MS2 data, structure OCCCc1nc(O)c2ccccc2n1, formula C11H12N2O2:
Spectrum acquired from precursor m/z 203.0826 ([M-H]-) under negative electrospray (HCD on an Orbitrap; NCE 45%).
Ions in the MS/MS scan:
|m/z|intensidad|asignación|
|-----|-----|-----|
|203.082|14|C11H11N2O2-|
|201.066|19||
|185.071|100|C11H9N2O-|
|183.056|11||
|173.071|44|C10H9N2O-|
|159.056|7|C9H7N2O-|
|145.040|6|C8H5N2O-|
|66.034|8||
